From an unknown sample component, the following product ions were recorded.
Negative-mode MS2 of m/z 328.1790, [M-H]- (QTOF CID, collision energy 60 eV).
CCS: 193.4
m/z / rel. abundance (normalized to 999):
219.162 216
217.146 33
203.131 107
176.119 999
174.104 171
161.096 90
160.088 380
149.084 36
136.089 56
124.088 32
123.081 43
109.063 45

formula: C17H23N5O2
smiles: CC(C)c1n[nH]c(C2CN(C(=O)Cc3ccon3)CC2C2CC2)n1
